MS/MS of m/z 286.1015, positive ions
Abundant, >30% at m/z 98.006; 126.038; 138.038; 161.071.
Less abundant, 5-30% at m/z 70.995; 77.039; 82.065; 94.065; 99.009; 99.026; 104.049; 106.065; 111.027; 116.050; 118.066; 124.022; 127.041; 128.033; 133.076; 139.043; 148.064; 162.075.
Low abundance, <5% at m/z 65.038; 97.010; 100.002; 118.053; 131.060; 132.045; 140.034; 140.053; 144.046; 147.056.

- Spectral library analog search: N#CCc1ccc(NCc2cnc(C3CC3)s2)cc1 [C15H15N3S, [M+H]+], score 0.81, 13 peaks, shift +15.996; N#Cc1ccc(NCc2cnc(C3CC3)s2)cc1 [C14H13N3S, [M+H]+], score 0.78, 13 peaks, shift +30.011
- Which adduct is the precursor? [M+H]+
- Top-ranked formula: C15H15N3OS
- Deduce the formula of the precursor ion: C15H16N3OS+
- Major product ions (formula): 161.071 C9H9N2O+, 138.038 C7H8NS+, 126.038 C6H8NS+, 98.006 C4H4NS+, 77.039 C6H5+
- Key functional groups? lactam; aniline nitrogen; benzene ring; thiazole
- Molecular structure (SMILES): O=C1NCc2c(NCc3scnc3C3CC3)cccc21
- Title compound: 4-{[(4-cyclopropyl-1,3-thiazol-5-yl)methyl]amino}-2,3-dihydro-1H-isoindol-1-one
- MS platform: Bruker timsTOF Pro 2
- CE: 40 eV
- Collision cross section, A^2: 172.1
